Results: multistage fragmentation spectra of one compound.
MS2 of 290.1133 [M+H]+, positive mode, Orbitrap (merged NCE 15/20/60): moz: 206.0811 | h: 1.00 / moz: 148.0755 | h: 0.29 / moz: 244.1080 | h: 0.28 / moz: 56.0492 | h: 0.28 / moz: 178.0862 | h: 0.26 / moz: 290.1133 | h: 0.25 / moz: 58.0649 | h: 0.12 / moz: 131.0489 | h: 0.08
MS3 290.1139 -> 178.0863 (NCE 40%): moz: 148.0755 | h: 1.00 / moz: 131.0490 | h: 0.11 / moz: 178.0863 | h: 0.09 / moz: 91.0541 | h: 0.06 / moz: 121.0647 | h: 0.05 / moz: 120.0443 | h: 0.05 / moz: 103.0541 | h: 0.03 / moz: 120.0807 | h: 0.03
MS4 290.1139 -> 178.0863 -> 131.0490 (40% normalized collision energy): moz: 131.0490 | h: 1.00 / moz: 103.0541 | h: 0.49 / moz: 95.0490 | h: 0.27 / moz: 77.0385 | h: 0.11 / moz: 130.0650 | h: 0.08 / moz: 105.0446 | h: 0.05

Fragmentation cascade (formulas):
C14H16N3O4+ -(C4H4N2O2)-> C10H12NO2+ -(CH5NO)-> C9H7O+
- Formula: C14H15N3O4
- What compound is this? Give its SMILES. Cc1nc(CN2CCOc3ccccc3C2C(=O)O)no1
